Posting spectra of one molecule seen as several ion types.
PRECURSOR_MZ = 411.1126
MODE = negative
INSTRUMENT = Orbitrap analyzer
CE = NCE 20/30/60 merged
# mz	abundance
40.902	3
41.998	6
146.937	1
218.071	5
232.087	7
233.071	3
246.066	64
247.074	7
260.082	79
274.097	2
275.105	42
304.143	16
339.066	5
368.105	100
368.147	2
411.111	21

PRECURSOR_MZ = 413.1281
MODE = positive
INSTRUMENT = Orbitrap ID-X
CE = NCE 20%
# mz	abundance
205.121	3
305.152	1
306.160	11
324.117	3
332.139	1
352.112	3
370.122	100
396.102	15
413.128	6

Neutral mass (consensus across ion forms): 412.1199 from 411.1126 as [M-H]-, 412.1208 from 413.1281 as [M+H]+
FORMULA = C20H20N4O4S
FRAGMENTS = from the [M-H]- precursor, 368.105 C19H18N3O3S-; 304.143 C19H18N3O-; 41.998 CNO-
CLASS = Organoheterocyclic compounds / Benzimidazoles
SMILES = CCn1c(=O)n(CC)c2cc(NC3=C(C(N)=O)S(=O)(=O)c4ccccc43)ccc21
NAME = 3-[(1,3-DIETHYL-2-OXO-2,3-DIHYDRO-1H-1,3-BENZIMIDAZOL-5-YL)AMINO]-1,1-DIOXO-1H-1-BENZOTHIOPHENE-2-CARBOXAMIDE
